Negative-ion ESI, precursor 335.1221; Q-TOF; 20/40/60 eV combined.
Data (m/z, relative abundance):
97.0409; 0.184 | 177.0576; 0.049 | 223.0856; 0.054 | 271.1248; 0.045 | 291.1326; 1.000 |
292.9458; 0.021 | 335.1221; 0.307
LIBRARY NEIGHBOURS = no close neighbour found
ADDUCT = [M-H]-
NEUTRAL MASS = 336.1285
FORMULA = C17H18F2N2O3
NAME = 2-({4-[fluoro(2-fluorophenyl)methyl]piperidin-1-yl}methyl)-1,3-oxazole-4-carboxylic acid
SMILES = O=C(O)c1coc(CN2CCC(C(F)c3ccccc3F)CC2)n1
